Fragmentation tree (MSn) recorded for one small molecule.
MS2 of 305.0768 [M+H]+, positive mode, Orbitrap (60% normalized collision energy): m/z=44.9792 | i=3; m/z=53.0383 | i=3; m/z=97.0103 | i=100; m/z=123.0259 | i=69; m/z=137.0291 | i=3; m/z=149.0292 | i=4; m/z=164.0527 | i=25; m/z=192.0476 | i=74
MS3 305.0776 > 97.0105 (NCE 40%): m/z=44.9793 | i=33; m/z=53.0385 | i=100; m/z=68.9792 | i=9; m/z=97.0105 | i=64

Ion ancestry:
C15H17N2OS2+ -(C10H12N2OS)-> C5H5S+
FORMULA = C15H16N2OS2
SMILES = CCc1cc2c(cc(C(=O)NCc3cccs3)n2C)s1
NAME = 2-ETHYL-4-METHYL-N-[(THIOPHEN-2-YL)METHYL]-4H-THIENO[3,2-B]PYRROLE-5-CARBOXAMIDE
